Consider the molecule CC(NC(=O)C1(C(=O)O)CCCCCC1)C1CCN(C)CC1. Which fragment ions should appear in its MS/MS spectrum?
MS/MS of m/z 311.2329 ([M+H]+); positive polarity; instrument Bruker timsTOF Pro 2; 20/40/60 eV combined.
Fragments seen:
strong (>30%): 126.128 [C8H16N+] 143.155 [C8H19N2+] 156.139 [C9H18NO+] 267.243 [C16H31N2O+]
medium (5-30%): 70.066 [C4H8N+] 79.054 [C6H7+] 81.070 [C6H9+] 111.081 [C7H11O+] 124.113 [C8H14N+] 311.233 [C17H31N2O3+]
weak (<5%): 77.039 97.102 [C7H13+]
CCS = 174.5
